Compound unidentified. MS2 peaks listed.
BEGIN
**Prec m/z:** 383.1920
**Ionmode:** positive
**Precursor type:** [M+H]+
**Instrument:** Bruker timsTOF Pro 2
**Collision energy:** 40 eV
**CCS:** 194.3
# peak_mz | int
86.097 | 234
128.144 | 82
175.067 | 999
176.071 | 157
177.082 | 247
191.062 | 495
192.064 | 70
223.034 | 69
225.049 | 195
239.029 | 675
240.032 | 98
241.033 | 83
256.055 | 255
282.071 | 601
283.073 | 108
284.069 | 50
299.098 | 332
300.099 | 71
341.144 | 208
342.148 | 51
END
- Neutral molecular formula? C18H27FN4O2S
- Groups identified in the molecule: tertiary amine; sulfonamide; benzene ring; pyrazole; aryl fluoride
- Suggested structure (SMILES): Cc1cnn(-c2ccc(S(=O)(=O)NCCN(C(C)C)C(C)C)cc2F)c1
